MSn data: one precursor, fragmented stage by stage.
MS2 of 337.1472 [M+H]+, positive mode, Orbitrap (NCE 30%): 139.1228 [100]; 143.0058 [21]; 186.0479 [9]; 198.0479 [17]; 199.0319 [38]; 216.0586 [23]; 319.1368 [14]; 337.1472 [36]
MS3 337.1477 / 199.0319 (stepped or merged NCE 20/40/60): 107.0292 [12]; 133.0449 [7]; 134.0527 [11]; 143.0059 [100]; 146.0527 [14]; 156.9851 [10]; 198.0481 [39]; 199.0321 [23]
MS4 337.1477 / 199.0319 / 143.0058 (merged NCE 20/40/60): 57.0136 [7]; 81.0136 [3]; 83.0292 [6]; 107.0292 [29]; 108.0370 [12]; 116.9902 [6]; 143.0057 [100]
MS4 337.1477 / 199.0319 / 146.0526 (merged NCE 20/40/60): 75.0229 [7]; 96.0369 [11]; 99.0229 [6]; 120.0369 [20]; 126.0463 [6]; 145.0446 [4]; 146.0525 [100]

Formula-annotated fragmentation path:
C18H23ClFN2O+, minus C8H14N2 gives C10H9ClFO+, minus C3H4O gives C7H5ClF+
C18H23ClFN2O+, minus C8H14N2 gives C10H9ClFO+, minus ClH2O gives C10H7F+
FORMULA	C18H22ClFN2O
NAME	rac-4-{[(2R,3S)-2-(4-chloro-3-fluorophenyl)oxolan-3-yl]amino}-1-methylcyclohexane-1-carbonitrile
SMILES	C1(NC2CCOC2c2ccc(Cl)c(F)c2)CCC(C)(C#N)CC1
